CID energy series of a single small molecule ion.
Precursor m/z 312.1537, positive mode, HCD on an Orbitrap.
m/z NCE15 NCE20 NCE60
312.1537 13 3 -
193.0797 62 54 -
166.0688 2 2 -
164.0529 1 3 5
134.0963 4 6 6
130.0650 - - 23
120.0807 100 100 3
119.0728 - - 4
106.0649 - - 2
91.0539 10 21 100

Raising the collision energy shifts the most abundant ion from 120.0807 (C8H10N+) to 91.0539 (C7H7+).
ADDUCT	[M+H]+
FRAGMENTS	193.0797 C10H13N2S+, 130.0650 C9H8N+, 120.0807 C8H10N+, 91.0539 C7H7+
FORMULA	C18H21N3S
SMILES	CCc1ccccc1N1CN(Cc2ccccc2)CNC1=S
NAME	5-benzyl-1-(2-ethylphenyl)-1,3,5-triazinane-2-thione
